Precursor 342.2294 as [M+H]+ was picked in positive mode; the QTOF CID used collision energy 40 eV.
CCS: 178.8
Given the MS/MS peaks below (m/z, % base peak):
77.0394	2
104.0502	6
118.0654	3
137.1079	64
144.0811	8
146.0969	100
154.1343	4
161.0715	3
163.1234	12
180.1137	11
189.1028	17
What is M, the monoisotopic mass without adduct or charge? 341.2216
State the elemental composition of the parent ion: C19H28N5O+
Which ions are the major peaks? 189.1028 C11H13N2O+, 180.1137 C9H14N3O+, 163.1234 C10H15N2+, 154.1343 C8H16N3+, 146.0969 C10H12N+, 144.0811 C10H10N+, 137.1079 C8H13N2+, 104.0502 C7H6N+
The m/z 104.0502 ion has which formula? C7H6N+
To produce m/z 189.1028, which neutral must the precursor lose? C8H15N3
Substructure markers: 77.0394 = phenyl
Molecular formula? C19H27N5O
Rings/DBs: 9
Functional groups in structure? aniline nitrogen; urea; benzene ring; pyrrolidine; pyrazole
Suggested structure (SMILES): Cc1nn(C)c(C)c1CCNC(=O)NC1CCN(c2ccccc2)C1
